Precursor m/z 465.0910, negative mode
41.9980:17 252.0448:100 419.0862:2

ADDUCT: [M+HCOO]-
FORMULA: C18H20N4O4S2
DIAGNOSTIC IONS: 41.9980 = cyanate
NAME: 5-[4-(DIMETHYLSULFAMOYL)PHENYL]-N-[1-(THIOPHEN-2-YL)PROPYL]-1,3,4-OXADIAZOLE-2-CARBOXAMIDE
SMILES: c1(C(=O)NC(CC)c2cccs2)nnc(-c2ccc(S(=O)(=O)N(C)C)cc2)o1
INSTRUMENT: Orbitrap ID-X
COLLISION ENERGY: NCE 20
